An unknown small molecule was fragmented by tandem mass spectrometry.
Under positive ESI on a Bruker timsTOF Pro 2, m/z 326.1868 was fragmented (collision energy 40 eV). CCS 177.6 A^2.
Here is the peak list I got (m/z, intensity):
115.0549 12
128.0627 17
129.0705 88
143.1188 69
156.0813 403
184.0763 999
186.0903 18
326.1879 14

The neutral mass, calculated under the [M+H]+ assumption, is 326.1868 - 1.0073 = 325.1795 Da.
Candidate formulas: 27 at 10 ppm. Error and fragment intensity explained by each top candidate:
C19H23N3O2 +1.5 ppm, 99%
C9H21F2N9O2 +2.8 ppm, 98%
C14H21F2N7 -9.6 ppm, 96%
C15H19N9 +9.8 ppm, 96%
We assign C19H23N3O2, which fits the MS/MS peaks best (+1.5 ppm; RDBE = 10).
Fragment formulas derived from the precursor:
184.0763 C12H10NO+, loss of C7H14N2O
156.0813 C11H10N+, loss of C8H14N2O2
143.1188 C7H15N2O+, loss of C12H9NO
Q: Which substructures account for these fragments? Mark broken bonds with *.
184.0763 *C(=O)c1c(C)nc2ccccc2c1C
156.0813 *c1c(C)nc2ccccc2c1C
143.1188 *N1CC2OCCN(C)C2C1
Match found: C19H23N3O2 / Cc1nc2ccccc2c(C)c1C(=O)N1CC2OCCN(C)C2C1
